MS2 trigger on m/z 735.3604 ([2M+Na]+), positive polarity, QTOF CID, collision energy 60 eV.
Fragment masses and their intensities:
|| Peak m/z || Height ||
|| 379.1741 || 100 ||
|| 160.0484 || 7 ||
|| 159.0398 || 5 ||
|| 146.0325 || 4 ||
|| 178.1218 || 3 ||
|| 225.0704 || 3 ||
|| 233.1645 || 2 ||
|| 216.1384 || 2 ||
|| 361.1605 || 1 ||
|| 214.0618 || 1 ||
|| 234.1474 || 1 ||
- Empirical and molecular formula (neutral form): C19H24N4O3
- Which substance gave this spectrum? N-{[(3S,5R)-4-benzyl-3-(hydroxymethyl)-5-methylmorpholin-3-yl]methyl}pyrimidine-2-carboxamide
- Structure, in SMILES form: C1(C)COCC(CO)(CNC(=O)c2ncccn2)N1Cc1ccccc1
